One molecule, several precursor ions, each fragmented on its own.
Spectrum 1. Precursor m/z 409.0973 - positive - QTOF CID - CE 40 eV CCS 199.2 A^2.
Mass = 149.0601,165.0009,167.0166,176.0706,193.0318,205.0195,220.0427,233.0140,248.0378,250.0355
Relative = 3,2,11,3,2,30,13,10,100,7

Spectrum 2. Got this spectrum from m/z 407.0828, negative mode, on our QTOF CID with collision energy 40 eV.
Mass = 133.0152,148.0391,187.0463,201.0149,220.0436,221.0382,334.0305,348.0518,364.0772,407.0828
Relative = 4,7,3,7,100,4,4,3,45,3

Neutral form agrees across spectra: 408.0900 from 409.0973 as [M+H]+; 408.0901 from 407.0828 as [M-H]-.
What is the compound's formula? C20H16N4O4S. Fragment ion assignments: from the [M-H]- precursor, 221.0382 C10H9N2O2S-; 220.0436 C11H10NO2S-. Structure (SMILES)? COc1cccc(-c2nc(C(=O)Nc3cccc(-c4nnco4)c3)cs2)c1OC. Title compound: 2-(2,3-dimethoxyphenyl)-N-[3-(1,3,4-oxadiazol-2-yl)phenyl]-1,3-thiazole-4-carboxamide.
